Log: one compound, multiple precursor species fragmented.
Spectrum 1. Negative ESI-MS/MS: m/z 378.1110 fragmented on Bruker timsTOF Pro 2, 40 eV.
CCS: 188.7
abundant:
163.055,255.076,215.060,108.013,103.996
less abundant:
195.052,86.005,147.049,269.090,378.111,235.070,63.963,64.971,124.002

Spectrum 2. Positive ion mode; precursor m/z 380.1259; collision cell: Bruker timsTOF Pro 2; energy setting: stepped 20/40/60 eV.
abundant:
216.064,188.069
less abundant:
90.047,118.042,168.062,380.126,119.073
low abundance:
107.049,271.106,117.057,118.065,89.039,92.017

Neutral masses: 379.1183 from 378.1110 as [M-H]-; 379.1186 from 380.1259 as [M+H]+.
{"formula": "C15H20F3N3O3S", "fragments": "from the [M+H]+ precursor, 216.064 C10H9F3NO+, 188.069 C9H9F3N+, 168.062 C9H8F2N+, 119.073 C8H9N+, 107.049 C7H7O+", "name": "4-{[cyclopropyl(dimethylsulfamoyl)amino]methyl}-N-(2,2,2-trifluoroethyl)benzamide", "smiles": "CN(C)S(=O)(=O)N(Cc1ccc(C(=O)NCC(F)(F)F)cc1)C1CC1"}
